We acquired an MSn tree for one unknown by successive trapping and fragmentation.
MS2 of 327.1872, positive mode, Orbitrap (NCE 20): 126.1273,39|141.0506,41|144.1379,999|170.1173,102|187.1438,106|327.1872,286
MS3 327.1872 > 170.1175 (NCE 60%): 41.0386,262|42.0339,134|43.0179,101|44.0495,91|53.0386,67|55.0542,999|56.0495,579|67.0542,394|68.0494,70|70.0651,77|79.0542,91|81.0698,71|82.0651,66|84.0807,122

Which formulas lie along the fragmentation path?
C17H25F2N2O2+ -(C8H9F2N)-> C9H16NO2+
Q: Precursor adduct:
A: [M+H]+
Q: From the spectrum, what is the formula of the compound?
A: C17H24F2N2O2
Q: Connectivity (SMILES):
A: CCC1(CO)CCN(C(=O)NC(C)c2ccc(F)cc2F)CC1
